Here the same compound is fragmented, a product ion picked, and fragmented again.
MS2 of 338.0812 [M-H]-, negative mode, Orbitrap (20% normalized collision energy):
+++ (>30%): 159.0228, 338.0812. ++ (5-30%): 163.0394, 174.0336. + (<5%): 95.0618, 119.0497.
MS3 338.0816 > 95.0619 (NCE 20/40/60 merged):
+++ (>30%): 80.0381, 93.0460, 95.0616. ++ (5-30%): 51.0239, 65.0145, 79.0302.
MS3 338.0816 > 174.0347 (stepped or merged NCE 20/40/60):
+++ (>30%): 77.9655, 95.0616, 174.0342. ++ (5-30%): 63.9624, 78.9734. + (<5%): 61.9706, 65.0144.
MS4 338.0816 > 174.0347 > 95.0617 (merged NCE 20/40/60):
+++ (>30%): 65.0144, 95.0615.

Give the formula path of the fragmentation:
C14H16N3O5S- -(C9H9NO5S)-> C5H7N2-
Formula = C14H17N3O5S
Smiles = O=S(=O)(NC(Cc1ccc(O)cc1)C(=O)O)c1cnn(C)c1C
